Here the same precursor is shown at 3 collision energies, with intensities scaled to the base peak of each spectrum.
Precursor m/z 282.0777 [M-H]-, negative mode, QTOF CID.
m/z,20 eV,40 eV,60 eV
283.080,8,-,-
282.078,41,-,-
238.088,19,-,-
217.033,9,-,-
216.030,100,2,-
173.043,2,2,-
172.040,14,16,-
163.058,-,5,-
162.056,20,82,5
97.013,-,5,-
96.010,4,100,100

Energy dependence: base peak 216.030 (C11H6NO4-) at low CE -> 96.010 (C4H2NO2-) at high CE.
1. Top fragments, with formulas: 238.088 C15H12NO2-; 216.030 C11H6NO4-; 172.040 C10H6NO2-; 162.056 C9H8NO2-; 96.010 C4H2NO2-
2. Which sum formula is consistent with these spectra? C16H13NO4
3. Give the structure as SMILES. O=C(O)c1cccc(N2C(=O)C3C4C=CC(C4)C3C2=O)c1
4. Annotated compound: 3-{3,5-dioxo-4-azatricyclo[5.2.1.0,2,6]dec-8-en-4-yl}benzoic acid
